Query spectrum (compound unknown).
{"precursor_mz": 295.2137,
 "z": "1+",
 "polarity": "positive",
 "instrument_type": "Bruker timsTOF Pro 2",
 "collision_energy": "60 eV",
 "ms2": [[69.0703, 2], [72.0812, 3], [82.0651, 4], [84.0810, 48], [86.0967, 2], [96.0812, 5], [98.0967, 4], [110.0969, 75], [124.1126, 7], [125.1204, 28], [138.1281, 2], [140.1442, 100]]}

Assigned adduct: [M+H]+. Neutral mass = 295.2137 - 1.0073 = 294.2064 Da.
Considering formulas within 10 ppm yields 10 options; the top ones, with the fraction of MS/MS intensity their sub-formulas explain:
C15H26N4O2 +2.9 ppm, 100%
C10H27ClN8 +5.8 ppm, 67%
C10H24F2N8 -9.4 ppm, 100%
Fragment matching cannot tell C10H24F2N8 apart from C15H26N4O2; the correct formula is C15H26N4O2 (+2.9 ppm, RDBE 5).
How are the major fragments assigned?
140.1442 C9H18N+, loss of C6H9N3O2
125.1204 C8H15N+, loss of C7H12N3O2
124.1126 C8H14N+, loss of C7H13N3O2
110.0969 C7H12N+, loss of C8H15N3O2
96.0812 C6H10N+, loss of C9H17N3O2
84.0810 C5H10N+, loss of C10H17N3O2; tetrahydropyridinium (piperidine type)
82.0651 C5H8N+, loss of C10H19N3O2
Annotation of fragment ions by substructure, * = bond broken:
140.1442 *C(C(C)C)N1CCCCC1
96.0812 *C(*)N1CCCCC1
84.0810 *N1CCCCC1
82.0651 *N1CCCCC1
Correct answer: Cc1noc(C(C)NC(=O)C(C(C)C)N2CCCCC2)n1 with formula C15H26N4O2
